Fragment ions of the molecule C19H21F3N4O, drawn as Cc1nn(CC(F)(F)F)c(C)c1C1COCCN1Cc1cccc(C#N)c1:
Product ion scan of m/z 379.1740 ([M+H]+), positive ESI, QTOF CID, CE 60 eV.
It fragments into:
strong (>30%): 116.050
medium (5-30%): 221.090 191.080 179.080 124.037 109.077 89.039
weak (<5%): 205.096 159.074 151.061 150.053 138.079 135.092 131.061 82.066
CCS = 186.0
